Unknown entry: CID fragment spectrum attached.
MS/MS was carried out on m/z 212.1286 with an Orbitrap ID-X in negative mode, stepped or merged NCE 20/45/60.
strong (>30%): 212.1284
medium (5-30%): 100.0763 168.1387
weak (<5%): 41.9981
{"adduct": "[M-H]-", "formula": "C11H19NO3", "smiles": "CC(C)(C)C(=O)N1CCC(C(=O)O)CC1"}
